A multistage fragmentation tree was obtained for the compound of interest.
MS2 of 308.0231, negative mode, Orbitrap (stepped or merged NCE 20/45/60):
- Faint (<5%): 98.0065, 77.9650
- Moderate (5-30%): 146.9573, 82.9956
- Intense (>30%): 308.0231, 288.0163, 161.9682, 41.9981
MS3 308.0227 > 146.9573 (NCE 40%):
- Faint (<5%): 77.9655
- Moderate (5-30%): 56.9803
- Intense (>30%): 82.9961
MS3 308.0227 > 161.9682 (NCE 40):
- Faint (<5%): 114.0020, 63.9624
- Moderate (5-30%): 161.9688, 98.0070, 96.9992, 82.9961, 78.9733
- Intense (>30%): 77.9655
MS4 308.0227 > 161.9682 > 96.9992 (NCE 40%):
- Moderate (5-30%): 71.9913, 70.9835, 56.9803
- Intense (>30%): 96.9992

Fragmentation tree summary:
C11H12F2NO3S2- -(C7H9F2NO)-> C4H3O2S2-
C11H12F2NO3S2- -(C7H8F2O)-> C4H4NO2S2-
Q: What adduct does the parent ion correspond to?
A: [M-H]-
Q: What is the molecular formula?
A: C11H13F2NO3S2
Q: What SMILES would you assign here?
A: c1(S(=O)(=O)NC(=O)C2CCCC(F)(F)C2)ccsc1
